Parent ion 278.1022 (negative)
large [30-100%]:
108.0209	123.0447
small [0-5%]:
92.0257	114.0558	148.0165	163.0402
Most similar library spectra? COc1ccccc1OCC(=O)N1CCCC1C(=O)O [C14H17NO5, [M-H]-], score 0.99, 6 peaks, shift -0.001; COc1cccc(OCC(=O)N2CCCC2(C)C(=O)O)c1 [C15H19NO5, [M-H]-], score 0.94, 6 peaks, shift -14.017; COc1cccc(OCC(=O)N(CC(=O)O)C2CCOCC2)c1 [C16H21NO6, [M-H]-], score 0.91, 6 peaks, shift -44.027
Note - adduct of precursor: [M-H]-
Formula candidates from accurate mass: C15H18FNOS (+0.6 ppm), C14H17NO5 (-4.3 ppm), C15H13N5O (-9.1 ppm); 20 CHNOPSFCl formulas within 10 ppm
Determine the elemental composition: C14H17NO5
What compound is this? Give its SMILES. COc1ccccc1OCC(=O)N(CC(=O)O)C1CC1
Putative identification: 2-[N-cyclopropyl-2-(2-methoxyphenoxy)acetamido]acetic acid
MS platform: Bruker timsTOF Pro 2
Which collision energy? stepped 20/40/60 eV
Collision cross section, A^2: 166.3
